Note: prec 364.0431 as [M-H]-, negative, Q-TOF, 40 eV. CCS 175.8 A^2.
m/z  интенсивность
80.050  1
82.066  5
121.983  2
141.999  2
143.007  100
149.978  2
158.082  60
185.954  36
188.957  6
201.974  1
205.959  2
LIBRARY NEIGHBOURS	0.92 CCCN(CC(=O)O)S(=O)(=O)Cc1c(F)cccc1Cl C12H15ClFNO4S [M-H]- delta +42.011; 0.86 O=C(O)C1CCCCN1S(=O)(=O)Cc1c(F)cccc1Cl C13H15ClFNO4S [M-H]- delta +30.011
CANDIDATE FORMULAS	C14H17ClFNO5S (+1.0 ppm), C13H17FNO6PS (+1.5 ppm), C17H9FN5O2P (+7.1 ppm), C8H15F3N5O4PS (-8.4 ppm); 133 CHNOPSFCl formulas within 10 ppm
FORMULA	C14H17ClFNO5S
PRECURSOR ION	C14H16ClFNO5S-
NAME	1-[(2-chloro-6-fluorophenyl)methanesulfonyl]-2-(methoxymethyl)pyrrolidine-2-carboxylic acid
SMILES	S(=O)(=O)(Cc1c(F)cccc1Cl)N1CCCC1(COC)C(=O)O
